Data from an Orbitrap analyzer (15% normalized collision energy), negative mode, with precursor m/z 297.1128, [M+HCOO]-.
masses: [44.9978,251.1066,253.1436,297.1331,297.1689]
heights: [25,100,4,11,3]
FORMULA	C17H16O2
FRAGMENTS	251.1066 C17H15O2-
CLASS	Lignans, neolignans and related compounds
GROUPS	phenol, benzene ring
NAME	(-)-nyasol
SMILES	C=CC(C=Cc1ccc(O)cc1)c1ccc(O)cc1
REPORTED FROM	Anemarrhena asphodeloides, Hypoxis angustifolia, among others
